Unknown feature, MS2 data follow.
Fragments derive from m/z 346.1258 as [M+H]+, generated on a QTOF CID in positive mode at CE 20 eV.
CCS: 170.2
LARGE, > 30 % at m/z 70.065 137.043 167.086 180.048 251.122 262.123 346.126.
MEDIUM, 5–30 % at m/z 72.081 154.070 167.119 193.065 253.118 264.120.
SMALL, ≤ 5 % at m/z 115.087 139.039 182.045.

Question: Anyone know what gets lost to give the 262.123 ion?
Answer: C4H4S
Question: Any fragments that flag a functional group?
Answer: 70.065 = pyrrolinium (proline/pyrrolidine immonium)
Question: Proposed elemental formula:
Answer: C14H23N3O3S2
Question: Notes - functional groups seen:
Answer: sulfonamide, urea, pyrrolidine, thiophene
Question: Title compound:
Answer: N-(2-methanesulfonamido-2-methylpropyl)-2-(thiophen-2-yl)pyrrolidine-1-carboxamide
Question: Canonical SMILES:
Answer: CC(C)(CNC(=O)N1CCCC1c1cccs1)NS(C)(=O)=O
